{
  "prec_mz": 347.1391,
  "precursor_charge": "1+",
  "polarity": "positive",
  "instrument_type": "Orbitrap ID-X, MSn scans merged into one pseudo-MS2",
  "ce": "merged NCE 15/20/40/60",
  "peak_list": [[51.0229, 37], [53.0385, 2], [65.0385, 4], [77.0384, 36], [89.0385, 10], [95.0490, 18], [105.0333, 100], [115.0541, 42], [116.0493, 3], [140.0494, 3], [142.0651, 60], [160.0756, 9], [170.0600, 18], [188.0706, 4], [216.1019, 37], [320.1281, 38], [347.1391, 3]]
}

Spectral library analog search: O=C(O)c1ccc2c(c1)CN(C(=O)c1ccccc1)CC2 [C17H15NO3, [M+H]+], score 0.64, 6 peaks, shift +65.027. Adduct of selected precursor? [M+H]+. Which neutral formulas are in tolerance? C21H18N2O3 (+0.2 ppm), C13H28ClFN2OS2 (+0.8 ppm), C17H22F3O2P (+2.5 ppm), C10H21ClF2N6O3 (-3.9 ppm), C16H27ClN2S2 (+4.1 ppm); 37 CHNOPSFCl formulas within 5 ppm. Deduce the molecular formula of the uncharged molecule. C21H18N2O3. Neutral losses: CHN (hydrogen cyanide) to 320.1281. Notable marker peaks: 105.0333 = benzoyl; 77.0384 = phenyl. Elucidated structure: CCOC(=O)CC1(C#N)c2ccccc2C=CN1C(=O)c1ccccc1.
